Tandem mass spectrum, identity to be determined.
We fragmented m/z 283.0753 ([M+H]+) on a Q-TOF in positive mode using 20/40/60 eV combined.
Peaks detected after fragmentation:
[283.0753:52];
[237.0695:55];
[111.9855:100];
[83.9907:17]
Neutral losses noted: CH2O2 (formic acid (or H2O + CO)) to 237.0695. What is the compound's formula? C12H14N2O4S. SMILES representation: O=C(c1cscn1)N1CC2COCCC2(C(=O)O)C1.
